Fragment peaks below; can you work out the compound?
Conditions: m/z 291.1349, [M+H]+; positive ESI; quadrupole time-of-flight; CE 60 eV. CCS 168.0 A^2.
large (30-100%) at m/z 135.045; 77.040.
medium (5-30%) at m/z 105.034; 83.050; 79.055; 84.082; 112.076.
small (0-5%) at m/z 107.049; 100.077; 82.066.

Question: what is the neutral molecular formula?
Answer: C15H18N2O4
Question: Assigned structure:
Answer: CC1CN(C(=O)Cc2ccc3c(c2)OCO3)CC1C(N)=O
Question: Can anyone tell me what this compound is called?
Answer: (3S,4S)-1-[2-(1,3-dioxaindan-5-yl)acetyl]-4-methylpyrrolidine-3-carboxamide
